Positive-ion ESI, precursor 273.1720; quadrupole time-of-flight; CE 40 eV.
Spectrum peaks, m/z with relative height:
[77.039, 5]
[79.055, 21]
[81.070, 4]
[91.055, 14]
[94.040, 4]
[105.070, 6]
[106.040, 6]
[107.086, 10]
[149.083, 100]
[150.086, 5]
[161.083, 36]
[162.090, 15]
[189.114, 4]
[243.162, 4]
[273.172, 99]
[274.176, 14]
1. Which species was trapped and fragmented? [M+H]+
2. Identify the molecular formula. C15H20N4O
3. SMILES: CCc1nc(C#N)cc(N2CC3CCC2C(CO)C3)n1
4. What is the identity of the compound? 2-ethyl-6-[6-(hydroxymethyl)-2-azabicyclo[2.2.2]octan-2-yl]pyrimidine-4-carbonitrile
